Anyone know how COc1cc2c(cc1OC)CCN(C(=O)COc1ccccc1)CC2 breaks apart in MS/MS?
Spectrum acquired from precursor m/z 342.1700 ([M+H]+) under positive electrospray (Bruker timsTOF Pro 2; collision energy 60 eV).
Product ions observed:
77.039/100
91.054/52
107.049/40
115.054/39
117.070/40
131.049/41
146.073/81
147.079/54
192.102/85
Ion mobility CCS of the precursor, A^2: 176.7
